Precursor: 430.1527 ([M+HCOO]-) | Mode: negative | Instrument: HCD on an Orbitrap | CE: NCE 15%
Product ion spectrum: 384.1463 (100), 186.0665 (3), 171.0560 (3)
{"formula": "C22H19N5O2", "fragments": "384.1463 C22H18N5O2-", "groups": "amide, benzene ring, pyrazole", "smiles": "n1c(-c2ccccc2)ccc(=O)n1CCNC(=O)c1cc(-c2ccccc2)n[nH]1"}
